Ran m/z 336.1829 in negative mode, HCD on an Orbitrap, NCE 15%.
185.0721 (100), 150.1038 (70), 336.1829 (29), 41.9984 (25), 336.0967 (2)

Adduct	[M-H]-
Candidate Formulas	C19H23N5O (-0.2 ppm), C15H28FNO6 (+0.3 ppm), C11H25ClFN9 (-1.1 ppm), C16H32FNOS2 (-2.2 ppm), C16H24FN5O2 (-3.6 ppm); 11 CHNOPSFCl formulas within 5 ppm
Formula	C19H23N5O
Smiles	O=C(NCCc1c[nH]c2ccccc12)N1CCCCC1c1ncc[nH]1
